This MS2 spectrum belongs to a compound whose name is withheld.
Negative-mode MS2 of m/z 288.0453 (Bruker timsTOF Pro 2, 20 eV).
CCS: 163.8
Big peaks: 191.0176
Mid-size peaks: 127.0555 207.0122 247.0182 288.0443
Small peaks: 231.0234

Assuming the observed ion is [M-H]-, M is 288.0453 + 1.0073 = 289.0526 Da.
10 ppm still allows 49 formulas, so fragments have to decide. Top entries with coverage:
C7H10F3N3O6 +1.4 ppm, 100%
C8H14F3N3OS2 -1.6 ppm, 100%
C13H11N3O3S +1.6 ppm, 100%
Fragments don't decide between C13H11N3O3S and C7H10F3N3O6 here. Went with C13H11N3O3S (+1.6 ppm, RDBE 10).
How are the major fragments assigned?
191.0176 C10H7O2S-, loss of C3H3N3O
127.0555 C10H7-, loss of C3H3N3O3S
Identified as Cc1nonc1NS(=O)(=O)c1ccc2ccccc2c1 (molecular formula C13H11N3O3S).
